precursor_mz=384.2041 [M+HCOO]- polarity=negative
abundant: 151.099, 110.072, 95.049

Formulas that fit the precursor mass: C19H25N5O (0.0 ppm), C11H27ClFN9 (-0.9 ppm), C14H31FN3O3P (-8.3 ppm); 21 CHNOPSFCl formulas within 10 ppm
Which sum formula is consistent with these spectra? C19H25N5O
Determine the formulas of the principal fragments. 151.099 C7H11N4-; 110.072 C5H8N3-; 95.049 C6H7O-
Calculate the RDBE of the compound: 10
SMILES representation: Cc1nc2n(n1)CC(NC(=O)NCC1(C)Cc3ccccc3C1)CC2
Exam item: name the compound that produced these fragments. 1-[(2-methyl-2,3-dihydro-1H-inden-2-yl)methyl]-3-{2-methyl-5H,6H,7H,8H-[1,2,4]triazolo[1,5-a]pyridin-6-yl}urea
MS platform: Bruker timsTOF Pro 2
Energy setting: 60 eV
Collision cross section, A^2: 202.6
